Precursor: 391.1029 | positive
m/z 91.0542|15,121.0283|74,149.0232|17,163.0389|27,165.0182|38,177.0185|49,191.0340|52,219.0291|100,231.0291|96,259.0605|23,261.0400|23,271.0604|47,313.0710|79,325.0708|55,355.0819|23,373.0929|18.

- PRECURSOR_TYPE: [M+H-H2O]+
- Which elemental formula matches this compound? C19H20O10
- How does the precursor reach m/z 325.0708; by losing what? CH6O3
- What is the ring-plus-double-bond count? 10
- NP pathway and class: Polyketides / Phloroglucinols / Acyl phloroglucinols
- Functional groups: ketone; phenol; alcohol; benzene ring
- Proposed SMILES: O=C(c1ccc(O)cc1)c1c(O)cc(O)c(C2OC(CO)C(O)C(O)C2O)c1O
- Compound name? Iriflophenone 3-C-glucoside
- Which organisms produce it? Aquilaria sinensis
- Instrument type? Orbitrap ID-X, MSn scans merged into one pseudo-MS2
- Collision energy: merged NCE 20/30/40/60
